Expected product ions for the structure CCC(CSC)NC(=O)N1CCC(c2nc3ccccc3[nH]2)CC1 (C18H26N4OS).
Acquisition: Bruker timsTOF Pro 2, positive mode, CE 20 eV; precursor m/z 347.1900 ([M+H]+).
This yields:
          mz    rel. int.        label
    347.1908        100.0  C18H27N4OS+
    228.1137         97.7   C13H14N3O+
    202.1343         35.4    C12H16N3+
    103.0583          8.5      C5H11S+
    299.1872          3.1   C17H23N4O+
CCS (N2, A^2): 181.5
